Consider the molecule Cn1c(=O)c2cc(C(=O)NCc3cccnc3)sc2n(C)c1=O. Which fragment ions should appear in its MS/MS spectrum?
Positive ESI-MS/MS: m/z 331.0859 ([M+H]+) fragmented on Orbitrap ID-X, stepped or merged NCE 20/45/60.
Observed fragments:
92.049=13 "C6H6N+"
93.057=4 "C6H7N+"
110.006=3
135.055=3 "C7H7N2O+"
138.001=11
165.996=32 "C7H4NO2S+"
184.006=5
223.017=48 "C9H7N2O3S+"
256.054=2
259.041=3
274.065=5
331.086=100 "C15H15N4O3S+"
